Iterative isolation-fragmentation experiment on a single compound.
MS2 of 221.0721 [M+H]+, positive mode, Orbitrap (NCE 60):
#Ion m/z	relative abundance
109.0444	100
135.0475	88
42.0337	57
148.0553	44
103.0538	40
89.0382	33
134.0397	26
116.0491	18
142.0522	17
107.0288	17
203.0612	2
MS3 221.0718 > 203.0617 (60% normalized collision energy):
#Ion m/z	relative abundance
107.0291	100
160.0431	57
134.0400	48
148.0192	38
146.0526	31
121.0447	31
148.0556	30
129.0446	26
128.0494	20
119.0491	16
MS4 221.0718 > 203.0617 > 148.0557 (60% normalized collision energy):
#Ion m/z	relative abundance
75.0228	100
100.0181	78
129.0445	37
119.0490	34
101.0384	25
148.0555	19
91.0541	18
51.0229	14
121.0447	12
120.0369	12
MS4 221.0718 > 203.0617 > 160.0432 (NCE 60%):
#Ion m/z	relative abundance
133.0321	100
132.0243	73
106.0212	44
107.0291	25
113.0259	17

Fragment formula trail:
C11H10FN2O2+ -(H2O)-> C11H8FN2O+ -(C2HNO)-> C9H7FN+
C11H10FN2O2+ -(H2O)-> C11H8FN2O+ -(C2H3O)-> C9H5FN2+
Q: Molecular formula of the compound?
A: C11H9FN2O2
Q: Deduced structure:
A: c1(-c2cnn(C)c2)ccc(F)c(C(=O)O)c1
Q: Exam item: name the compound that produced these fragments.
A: 2-fluoro-5-(1-methyl-1H-pyrazol-4-yl)benzoic acid
